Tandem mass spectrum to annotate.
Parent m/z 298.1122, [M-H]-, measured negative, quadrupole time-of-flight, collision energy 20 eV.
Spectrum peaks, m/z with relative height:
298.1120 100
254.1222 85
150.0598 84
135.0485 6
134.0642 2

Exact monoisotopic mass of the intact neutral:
299.1191
Precursor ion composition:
C14H20NO4S-
Interpreted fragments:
254.1222 C13H20NO2S-; 150.0598 C5H12NO2S-; 135.0485 C5H11O2S-
What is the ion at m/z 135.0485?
C5H11O2S-
Losses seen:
CO2 (carbon dioxide) to 254.1222
Formula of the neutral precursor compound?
C14H21NO4S
How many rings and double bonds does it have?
5
Detected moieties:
carboxylic acid; sulfonamide; benzene ring
In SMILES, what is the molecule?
Cc1cc(CNS(=O)(=O)CC(C)(C)C)ccc1C(=O)O
Compound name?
4-[(2,2-dimethylpropanesulfonamido)methyl]-2-methylbenzoic acid
